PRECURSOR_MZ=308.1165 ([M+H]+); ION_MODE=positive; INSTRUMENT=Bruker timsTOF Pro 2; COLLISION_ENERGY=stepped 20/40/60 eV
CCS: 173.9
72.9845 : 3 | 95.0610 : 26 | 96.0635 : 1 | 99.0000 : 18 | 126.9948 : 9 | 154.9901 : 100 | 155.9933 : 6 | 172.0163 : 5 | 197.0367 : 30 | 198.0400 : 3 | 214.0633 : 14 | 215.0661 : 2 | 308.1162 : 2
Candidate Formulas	C15H18ClN3O2 (+1.5 ppm), C11H19FN3O4P (-1.6 ppm), C13H22FNO2S2 (+5.3 ppm); 41 CHNOPSFCl formulas within 10 ppm
Formula	C15H18ClN3O2
Fragments	197.0367 C10H10ClO2+, 154.9901 C7H4ClO2+, 95.0610 C5H7N2+
Groups	amide, benzene ring, pyrazole, aryl chloride
Smiles	CC(C)Oc1ccc(C(=O)NC(C)c2cc[nH]n2)c(Cl)c1
